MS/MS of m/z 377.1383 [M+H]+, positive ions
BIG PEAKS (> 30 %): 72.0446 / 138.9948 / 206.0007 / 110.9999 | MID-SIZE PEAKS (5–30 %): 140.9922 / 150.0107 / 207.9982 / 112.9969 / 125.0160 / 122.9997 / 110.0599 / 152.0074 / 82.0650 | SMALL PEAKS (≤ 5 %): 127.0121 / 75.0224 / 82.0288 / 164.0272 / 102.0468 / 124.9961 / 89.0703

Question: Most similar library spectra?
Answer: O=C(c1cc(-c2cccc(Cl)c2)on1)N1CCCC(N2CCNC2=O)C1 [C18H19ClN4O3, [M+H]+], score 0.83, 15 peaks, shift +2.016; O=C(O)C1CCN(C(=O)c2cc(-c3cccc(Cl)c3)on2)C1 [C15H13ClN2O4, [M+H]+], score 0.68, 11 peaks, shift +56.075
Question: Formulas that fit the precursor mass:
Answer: C18H21ClN4O3 (+2.1 ppm), C13H26F2N2O4S2 (+2.2 ppm), C16H17F5N4O (-3.3 ppm), C11H15F3N10O2 (-5.7 ppm); 130 CHNOPSFCl formulas within 10 ppm
Question: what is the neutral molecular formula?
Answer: C18H21ClN4O3
Question: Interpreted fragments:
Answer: 206.0007 C10H5ClNO2+, 150.0107 C8H5ClN+, 125.0160 C7H6Cl+, 110.9999 C6H4Cl+, 72.0446 C3H6NO+
Question: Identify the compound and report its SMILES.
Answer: CN(C)C(=O)NC1CCN(C(=O)c2cc(-c3cccc(Cl)c3)on2)CC1
Question: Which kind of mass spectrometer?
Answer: Bruker timsTOF Pro 2
Question: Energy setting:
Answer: 60 eV
Question: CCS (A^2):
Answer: 191.5
